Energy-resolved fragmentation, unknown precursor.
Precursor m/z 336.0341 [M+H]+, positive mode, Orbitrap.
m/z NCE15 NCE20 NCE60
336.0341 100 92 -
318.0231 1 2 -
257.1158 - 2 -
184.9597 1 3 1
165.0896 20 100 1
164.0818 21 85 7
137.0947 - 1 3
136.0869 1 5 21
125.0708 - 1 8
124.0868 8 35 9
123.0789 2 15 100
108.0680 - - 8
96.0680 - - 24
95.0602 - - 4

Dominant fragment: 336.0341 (C14H15BrN3O2+) at low energy, 123.0789 (C6H9N3+) at high energy.
- What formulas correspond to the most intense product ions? 165.0896 C8H11N3O+; 164.0818 C8H10N3O+; 136.0869 C7H10N3+; 124.0868 C6H10N3+; 123.0789 C6H9N3+
- Deduce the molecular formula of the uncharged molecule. C14H14BrN3O2
- SMILES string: Cc1cc(C)nc(NC(=O)COc2ccc(Br)cc2)n1
